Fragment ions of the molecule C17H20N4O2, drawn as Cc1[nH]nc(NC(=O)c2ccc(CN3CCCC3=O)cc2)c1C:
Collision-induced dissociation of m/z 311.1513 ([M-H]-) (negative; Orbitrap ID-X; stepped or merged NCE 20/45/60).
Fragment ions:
80.0497 47
84.0446 85
136.0503 931
311.1502 999
